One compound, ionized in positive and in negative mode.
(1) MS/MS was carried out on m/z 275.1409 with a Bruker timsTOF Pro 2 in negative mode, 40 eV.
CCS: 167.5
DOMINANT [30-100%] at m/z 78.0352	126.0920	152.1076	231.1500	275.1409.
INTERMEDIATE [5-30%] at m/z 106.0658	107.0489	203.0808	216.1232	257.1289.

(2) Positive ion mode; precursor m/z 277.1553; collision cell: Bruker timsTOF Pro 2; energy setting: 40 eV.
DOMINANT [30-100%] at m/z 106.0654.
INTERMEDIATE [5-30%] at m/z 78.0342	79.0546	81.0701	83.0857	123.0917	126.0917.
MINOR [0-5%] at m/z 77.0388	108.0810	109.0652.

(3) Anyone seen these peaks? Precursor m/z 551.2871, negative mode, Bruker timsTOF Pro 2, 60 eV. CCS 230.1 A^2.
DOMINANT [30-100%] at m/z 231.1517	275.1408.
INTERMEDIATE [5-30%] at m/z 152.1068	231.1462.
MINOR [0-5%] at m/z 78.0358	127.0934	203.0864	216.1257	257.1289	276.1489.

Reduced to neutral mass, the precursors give 276.1482 from 275.1409 as [M-H]-, 276.1480 from 277.1553 as [M+H]+, 276.1472 from 551.2871 as [2M-H]-.
1. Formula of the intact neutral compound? C15H20N2O3
2. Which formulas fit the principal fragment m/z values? from the [M-H]- precursor, 257.1289 C15H17N2O2-, 231.1500 C14H19N2O-, 152.1076 C9H14NO-, 126.0920 C7H12NO-, 78.0352 C5H4N-
3. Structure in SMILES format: c1(C(C)NC(=O)C2CCC(C(=O)O)CC2)cccnc1
